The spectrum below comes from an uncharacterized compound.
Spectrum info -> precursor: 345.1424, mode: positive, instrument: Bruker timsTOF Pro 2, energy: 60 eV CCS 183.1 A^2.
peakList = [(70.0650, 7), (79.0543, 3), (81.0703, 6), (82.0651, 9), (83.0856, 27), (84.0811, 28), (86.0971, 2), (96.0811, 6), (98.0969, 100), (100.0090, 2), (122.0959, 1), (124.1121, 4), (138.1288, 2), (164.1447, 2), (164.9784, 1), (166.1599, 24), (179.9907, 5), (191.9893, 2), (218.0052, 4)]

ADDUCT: [M+H]+
FORMULA: C14H24N4O2S2
SMILES: NS(=O)(=O)c1cnc(NC2CCN(CC3CCCC3)CC2)s1
